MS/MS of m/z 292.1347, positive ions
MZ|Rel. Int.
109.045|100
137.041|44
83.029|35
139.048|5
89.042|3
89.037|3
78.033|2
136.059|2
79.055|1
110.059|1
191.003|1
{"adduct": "[M+H-H2O]+", "formula": "C16H20FNO4", "smiles": "Cc1ccc(F)c(C(=O)N(CCC(=O)O)C2CCOCC2)c1", "name": "3-[1-(2-fluoro-5-methylphenyl)-N-(oxan-4-yl)formamido]propanoic acid", "instrument": "Bruker timsTOF Pro 2", "collision_energy": "60 eV", "ccs": "163.1"}
